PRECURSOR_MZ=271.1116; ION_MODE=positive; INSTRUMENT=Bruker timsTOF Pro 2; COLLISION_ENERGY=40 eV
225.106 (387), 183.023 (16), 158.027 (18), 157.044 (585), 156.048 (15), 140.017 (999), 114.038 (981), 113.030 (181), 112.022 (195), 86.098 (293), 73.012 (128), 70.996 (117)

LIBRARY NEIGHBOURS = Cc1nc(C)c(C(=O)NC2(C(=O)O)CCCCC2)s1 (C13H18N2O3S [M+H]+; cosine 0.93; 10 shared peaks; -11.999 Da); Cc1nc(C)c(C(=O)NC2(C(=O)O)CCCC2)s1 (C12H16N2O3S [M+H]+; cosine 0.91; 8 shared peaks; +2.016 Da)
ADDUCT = [M+H]+
FORMULA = C12H18N2O3S
RDBE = 5
NAME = 2-[(2,4-dimethyl-1,3-thiazol-5-yl)formamido]-2,3-dimethylbutanoic acid
SMILES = Cc1nc(C)c(C(=O)NC(C)(C(=O)O)C(C)C)s1
